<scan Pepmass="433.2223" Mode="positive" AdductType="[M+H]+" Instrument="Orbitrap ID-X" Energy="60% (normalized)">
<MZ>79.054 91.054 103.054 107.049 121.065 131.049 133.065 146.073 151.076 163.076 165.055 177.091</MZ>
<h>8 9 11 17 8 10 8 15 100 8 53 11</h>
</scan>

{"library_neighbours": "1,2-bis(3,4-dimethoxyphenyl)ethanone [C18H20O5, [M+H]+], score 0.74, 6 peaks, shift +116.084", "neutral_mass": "432.2148", "formula": "C24H32O7", "fragments": "177.091 C11H13O2+; 165.055 C9H9O3+; 151.076 C9H11O2+; 146.073 C10H10O+; 131.049 C9H7O+; 107.049 C7H7O+; 103.054 C8H7+; 91.054 C7H7+", "diagnostic_ions": "121.065 = methoxybenzyl; 107.049 = hydroxybenzyl; 91.054 = benzyl/tropylium", "class": "Lignans, neolignans and related compounds / Dibenzylbutane lignans", "np_class": "Shikimates and Phenylpropanoids > Lignans", "groups": "methoxy; benzene ring", "smiles": "COCC(Cc1ccc(OC)c(OC)c1)C(COC)Cc1cc(OC)c2c(c1)OCO2", "name": "Niranthin", "reported_from": "Phyllanthus niruri, Phyllanthus urinaria, Phyllanthus virgatus, among others"}
